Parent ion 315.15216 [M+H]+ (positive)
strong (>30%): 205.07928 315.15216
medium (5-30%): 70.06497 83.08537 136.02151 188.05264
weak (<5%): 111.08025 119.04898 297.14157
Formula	C18H22N2OS
Fragments	205.07928 C11H13N2S+, 188.05264 C11H10NS+, 136.02151 C7H6NS+, 83.08537 C6H11+, 70.06497 C4H8N+
Groups	amide, benzene ring, pyrrolidine, thiazole
Smiles	C1CCN(C(=O)C2CCCCC2)C1c1nc2ccccc2s1
Instrument	Orbitrap ID-X
Collision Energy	20% (normalized)
